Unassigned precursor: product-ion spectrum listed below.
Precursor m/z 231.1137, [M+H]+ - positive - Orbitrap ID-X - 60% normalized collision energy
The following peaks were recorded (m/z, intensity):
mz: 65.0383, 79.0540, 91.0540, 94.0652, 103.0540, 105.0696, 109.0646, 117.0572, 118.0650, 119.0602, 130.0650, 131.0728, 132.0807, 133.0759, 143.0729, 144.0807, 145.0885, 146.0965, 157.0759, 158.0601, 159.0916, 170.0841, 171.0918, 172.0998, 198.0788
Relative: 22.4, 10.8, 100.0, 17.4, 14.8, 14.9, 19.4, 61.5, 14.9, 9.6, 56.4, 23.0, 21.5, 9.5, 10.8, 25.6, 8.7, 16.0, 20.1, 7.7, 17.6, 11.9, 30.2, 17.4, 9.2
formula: C13H14N2O2
smiles: CCc1c(C(=O)O)cnn1-c1ccc(C)cc1
